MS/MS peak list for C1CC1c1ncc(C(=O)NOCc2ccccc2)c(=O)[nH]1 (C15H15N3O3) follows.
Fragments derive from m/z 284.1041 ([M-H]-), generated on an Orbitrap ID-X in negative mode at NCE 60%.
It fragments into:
# +++ (over 30%)
135.0564
# ++ (5 to 30%)
41.9983	66.0347	134.0487	163.0515
# + (up to 5%)
106.0537
